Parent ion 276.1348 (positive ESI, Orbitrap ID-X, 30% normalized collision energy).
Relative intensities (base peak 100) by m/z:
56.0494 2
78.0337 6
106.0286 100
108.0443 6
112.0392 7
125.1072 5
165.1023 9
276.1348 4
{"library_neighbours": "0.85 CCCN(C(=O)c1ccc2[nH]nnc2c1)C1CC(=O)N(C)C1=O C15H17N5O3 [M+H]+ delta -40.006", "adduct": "[M+H]+", "formula": "C14H17N3O3", "precursor_ion": "C14H18N3O3+", "smiles": "CCCN(C(=O)c1cccnc1)C1CC(=O)N(C)C1=O", "name": "N-(1-methyl-2,5-dioxopyrrolidin-3-yl)-N-propylpyridine-3-carboxamide"}
